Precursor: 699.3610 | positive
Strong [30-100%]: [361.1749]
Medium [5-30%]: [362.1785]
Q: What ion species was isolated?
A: [2M+Na]+
Q: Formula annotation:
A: C18H22N6O
Q: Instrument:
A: Bruker timsTOF Pro 2
Q: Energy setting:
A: 20/40/60 eV combined
Q: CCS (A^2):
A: 281.5
